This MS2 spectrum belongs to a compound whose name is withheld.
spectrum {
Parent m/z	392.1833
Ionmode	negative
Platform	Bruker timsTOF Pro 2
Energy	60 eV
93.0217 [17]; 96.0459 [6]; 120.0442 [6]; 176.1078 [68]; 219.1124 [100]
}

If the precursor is [M+HCOO]-, then M = 392.1833 - 44.9982 = 347.1851 Da.
Taking C18H25N3O4 from the 35 candidates at 10 ppm (+1.7 ppm error, RDBE 8).
Annotated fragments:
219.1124 C12H15N2O2-, loss of C7H11NO4
176.1078 C11H14NO-, loss of C8H12N2O5
120.0442 C7H6NO-, loss of C12H20N2O5
96.0459 C5H6NO-, loss of C14H20N2O5
93.0217 C5H3NO-, loss of C14H23N2O5
Pretty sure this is 1-[2-(cyclohexyloxy)pyridine-4-carbonyl]-4-hydroxypiperidine-4-carboxamide, C18H25N3O4, SMILES n1ccc(C(=O)N2CCC(O)(C(N)=O)CC2)cc1OC1CCCCC1.
Alternative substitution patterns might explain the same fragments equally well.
